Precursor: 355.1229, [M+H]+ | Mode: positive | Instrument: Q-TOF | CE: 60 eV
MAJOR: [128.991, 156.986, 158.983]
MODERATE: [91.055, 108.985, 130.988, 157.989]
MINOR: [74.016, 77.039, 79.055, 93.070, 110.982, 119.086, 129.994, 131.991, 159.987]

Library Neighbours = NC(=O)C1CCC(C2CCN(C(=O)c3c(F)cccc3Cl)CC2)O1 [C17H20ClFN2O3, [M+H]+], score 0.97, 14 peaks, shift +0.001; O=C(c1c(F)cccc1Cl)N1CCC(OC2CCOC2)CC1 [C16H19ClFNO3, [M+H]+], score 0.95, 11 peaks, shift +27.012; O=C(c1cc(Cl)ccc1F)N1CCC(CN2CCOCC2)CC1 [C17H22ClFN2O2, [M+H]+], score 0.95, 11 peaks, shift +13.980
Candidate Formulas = C15H19FN4O3S (-1.6 ppm), C17H20ClFN2O3 (+2.8 ppm), C17H23ClN2O2S (-3.5 ppm), C14H24Cl2F4O (+4.5 ppm); 95 CHNOPSFCl formulas within 10 ppm
Formula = C17H20ClFN2O3
Fragments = 156.986 C7H3ClFO+; 128.991 C6H3ClF+; 108.985 C6H2Cl+; 93.070 C7H9+; 91.055 C7H7+
Smiles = NC(=O)C1CCC(C2CCN(C(=O)c3cc(F)ccc3Cl)CC2)O1
